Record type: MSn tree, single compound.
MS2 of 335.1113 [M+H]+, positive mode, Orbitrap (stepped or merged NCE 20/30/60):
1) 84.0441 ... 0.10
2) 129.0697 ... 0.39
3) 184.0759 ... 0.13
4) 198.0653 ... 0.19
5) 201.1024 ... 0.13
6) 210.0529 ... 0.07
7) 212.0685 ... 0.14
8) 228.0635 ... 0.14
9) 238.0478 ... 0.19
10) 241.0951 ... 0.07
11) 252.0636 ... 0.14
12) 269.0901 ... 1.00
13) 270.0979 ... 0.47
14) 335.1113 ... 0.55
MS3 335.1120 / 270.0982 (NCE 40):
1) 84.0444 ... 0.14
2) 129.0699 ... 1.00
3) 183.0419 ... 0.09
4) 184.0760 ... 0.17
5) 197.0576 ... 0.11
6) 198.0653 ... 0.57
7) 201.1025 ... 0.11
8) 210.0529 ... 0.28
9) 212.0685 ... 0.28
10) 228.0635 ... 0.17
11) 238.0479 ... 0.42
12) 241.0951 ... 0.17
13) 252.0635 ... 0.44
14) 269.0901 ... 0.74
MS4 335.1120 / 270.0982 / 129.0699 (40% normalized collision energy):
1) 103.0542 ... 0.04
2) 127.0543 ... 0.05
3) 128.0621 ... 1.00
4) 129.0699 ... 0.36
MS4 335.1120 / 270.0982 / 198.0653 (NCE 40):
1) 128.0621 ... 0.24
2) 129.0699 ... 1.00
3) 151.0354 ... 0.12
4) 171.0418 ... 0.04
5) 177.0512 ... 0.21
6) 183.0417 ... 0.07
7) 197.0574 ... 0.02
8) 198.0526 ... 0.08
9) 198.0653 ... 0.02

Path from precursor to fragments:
C16H14F3N4O+, minus C3HN2 gives C13H13F3N2O+
Q: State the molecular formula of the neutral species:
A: C16H13F3N4O
Q: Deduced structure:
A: Cc1nn(C)c2c1C(c1ccc(C(F)(F)F)cc1)C(C#N)=C(N)O2
Q: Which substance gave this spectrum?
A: BQU57
